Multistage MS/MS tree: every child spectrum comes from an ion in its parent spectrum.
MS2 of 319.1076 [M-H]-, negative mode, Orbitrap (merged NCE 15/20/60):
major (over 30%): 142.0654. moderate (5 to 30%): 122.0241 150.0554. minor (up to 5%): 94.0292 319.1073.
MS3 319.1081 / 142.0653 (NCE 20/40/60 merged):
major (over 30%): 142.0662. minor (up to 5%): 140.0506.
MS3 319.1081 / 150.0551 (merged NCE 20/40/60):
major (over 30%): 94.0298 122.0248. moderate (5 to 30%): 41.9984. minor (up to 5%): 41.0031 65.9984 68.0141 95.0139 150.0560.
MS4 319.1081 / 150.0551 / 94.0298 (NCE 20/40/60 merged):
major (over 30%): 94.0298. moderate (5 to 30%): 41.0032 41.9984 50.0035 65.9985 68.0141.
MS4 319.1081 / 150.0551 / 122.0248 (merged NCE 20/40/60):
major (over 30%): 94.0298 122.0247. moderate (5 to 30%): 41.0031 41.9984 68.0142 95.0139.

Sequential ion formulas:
C19H15N2O3-, minus C9H7NO3 gives C10H8N-
C19H15N2O3-, minus C11H7NO gives C8H8NO2-, minus C3H4O gives C5H4NO-
C19H15N2O3-, minus C11H7NO gives C8H8NO2-, minus C2H4 gives C6H4NO2-
formula: C19H16N2O3
smiles: O1CCOc2cc(NC(=O)Nc3cccc4ccccc34)ccc21
name: N-(2,3-dihydro-1,4-benzodioxin-6-yl)-N'-(1-naphthyl)urea
